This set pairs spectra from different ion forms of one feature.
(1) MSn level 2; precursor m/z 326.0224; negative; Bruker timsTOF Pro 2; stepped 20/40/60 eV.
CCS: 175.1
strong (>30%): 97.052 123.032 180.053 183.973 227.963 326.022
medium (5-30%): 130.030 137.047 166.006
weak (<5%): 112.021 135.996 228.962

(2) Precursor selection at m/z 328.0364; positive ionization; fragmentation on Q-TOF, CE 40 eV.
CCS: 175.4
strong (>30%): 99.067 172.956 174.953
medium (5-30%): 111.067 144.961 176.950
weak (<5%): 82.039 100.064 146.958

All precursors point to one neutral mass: 327.0297 from 326.0224 as [M-H]-, 327.0291 from 328.0364 as [M+H]+.
Question: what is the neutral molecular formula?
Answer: C12H11Cl2N5O2
Question: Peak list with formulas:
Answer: from the [M+H]+ precursor, 172.956 C7H3Cl2O+, 144.961 C6H3Cl2+, 111.067 C4H7N4+, 99.067 C3H7N4+, 82.039 C3H4N3+
Question: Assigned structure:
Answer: c1cc(Cl)cc(Cl)c1C(=O)NCC(=O)Nc1n[nH]c(C)n1
Question: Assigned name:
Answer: 2-[(2,4-dichlorophenyl)formamido]-N-(5-methyl-1H-1,2,4-triazol-3-yl)acetamide
